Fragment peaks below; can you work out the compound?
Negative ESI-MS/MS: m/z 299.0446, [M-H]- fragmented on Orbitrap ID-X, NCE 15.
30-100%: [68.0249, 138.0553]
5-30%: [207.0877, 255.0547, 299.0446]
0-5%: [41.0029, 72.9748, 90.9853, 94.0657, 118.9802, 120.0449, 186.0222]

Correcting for [M-H]-, the parent compound comes out at 299.0446 + 1.0073 = 300.0519 Da.
Entry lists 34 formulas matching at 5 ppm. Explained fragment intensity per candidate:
C12H9N6O2P -1.9 ppm, 87%
C8H14F2N4O2S2 -2.5 ppm, 89%
C10H12N4O5S -3.2 ppm, 100%
Flag: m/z 207.0877 has no C8H14F2N4O2S2-derived formula; C10H12N4O5S gives C9H11N4O2-.
In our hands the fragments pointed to C10H12N4O5S: -3.2 ppm, RDBE 7.
Product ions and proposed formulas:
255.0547 C9H11N4O3S-, loss of carbon dioxide (CO2)
207.0877 C9H11N4O2-, loss of CO3S
138.0553 C7H8NO2-, loss of C3H3N3O3S
68.0249 C2H2N3-, loss of C8H9NO5S
Rough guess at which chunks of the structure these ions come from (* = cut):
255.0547 *C1N2C(=O)CC2S(=O)(=O)C1(C)Cn1ccnn1
68.0249 *n1ccnn1
Identification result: Tazobactam (C10H12N4O5S) with SMILES CC1(Cn2ccnn2)C(C(=O)O)N2C(=O)CC2S1(=O)=O.
Class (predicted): Organic acids and derivatives > Carboxylic acids and derivatives > Amino acids, peptides, and analogues
